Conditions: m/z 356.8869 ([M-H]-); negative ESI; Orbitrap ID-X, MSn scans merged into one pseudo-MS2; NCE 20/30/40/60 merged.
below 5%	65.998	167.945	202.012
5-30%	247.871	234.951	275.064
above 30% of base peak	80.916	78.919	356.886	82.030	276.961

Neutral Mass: 357.8953
Formula: C11H8Br2N2O2
Smiles: CC(O)=C(C#N)C(=O)Nc1cc(Br)ccc1Br
Name: lfm-a13
